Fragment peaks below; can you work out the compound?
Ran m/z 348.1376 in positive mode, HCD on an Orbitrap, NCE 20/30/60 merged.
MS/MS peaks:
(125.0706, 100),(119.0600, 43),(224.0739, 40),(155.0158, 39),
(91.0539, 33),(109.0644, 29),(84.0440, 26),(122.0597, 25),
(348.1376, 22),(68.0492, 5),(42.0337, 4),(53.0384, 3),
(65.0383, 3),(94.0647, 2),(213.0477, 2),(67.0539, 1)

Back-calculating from [M+H]+, 348.1376 - 1.0073 yields a neutral mass of 347.1303 Da.
The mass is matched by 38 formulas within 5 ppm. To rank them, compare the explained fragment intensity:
C17H21N3O3S -0.1 ppm, 100%
C11H22N7O2PS +2.9 ppm, 100%
C10H18FN9O2S +4.3 ppm, 100%
C15H15F2N7O -0.8 ppm, 99%
C10H21N9OS2 -2.1 ppm, 99%
The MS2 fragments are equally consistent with C17H21N3O3S and with C11H22N7O2PS; C17H21N3O3S is the formula (-0.1 ppm, RDBE 9).
Taking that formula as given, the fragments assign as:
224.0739 C11H14NO2S+, loss of C6H8N2O
155.0158 C7H7O2S+, loss of C10H15N3O
125.0706 C6H9N2O+, loss of C11H13NO2S
122.0597 C7H8NO+, loss of C10H14N2O2S
119.0600 C7H7N2+, loss of C10H15NO3S
91.0539 C7H7+, loss of C10H15N3O3S
84.0440 C4H6NO+, loss of C13H16N2O2S
68.0492 C4H6N+, loss of C13H16N2O3S
42.0337 C2H4N+, loss of C15H18N2O3S
Solution: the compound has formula C17H21N3O3S and SMILES Cc1ccc(S(=O)(=O)N2CCC(Oc3cc(C)nc(C)n3)C2)cc1.
